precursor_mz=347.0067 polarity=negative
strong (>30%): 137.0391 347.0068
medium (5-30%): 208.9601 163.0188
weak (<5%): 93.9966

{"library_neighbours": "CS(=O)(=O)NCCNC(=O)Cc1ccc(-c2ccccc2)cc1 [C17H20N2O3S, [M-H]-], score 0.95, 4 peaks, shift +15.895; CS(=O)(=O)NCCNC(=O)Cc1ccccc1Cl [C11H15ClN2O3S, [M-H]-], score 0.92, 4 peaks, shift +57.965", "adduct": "[M-H]-", "neutral_mass": "348.0143", "formula": "C12H17BrN2O3S", "smiles": "c1cc(C)c(Br)cc1CC(=O)NCCNS(C)(=O)=O", "instrument": "Bruker timsTOF Pro 2", "collision_energy": "20 eV", "ccs": "173.6"}
